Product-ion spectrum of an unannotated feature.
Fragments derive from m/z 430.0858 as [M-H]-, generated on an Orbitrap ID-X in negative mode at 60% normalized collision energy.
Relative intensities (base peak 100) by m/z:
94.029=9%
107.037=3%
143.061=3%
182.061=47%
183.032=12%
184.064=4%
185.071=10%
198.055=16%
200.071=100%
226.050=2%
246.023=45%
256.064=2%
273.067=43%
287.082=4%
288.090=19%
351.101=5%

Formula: C23H17N3O4S
Smiles: CN1C(=O)c2cccc3c(S(=O)(=O)Nc4ccc(Oc5ccncc5)cc4)ccc1c23
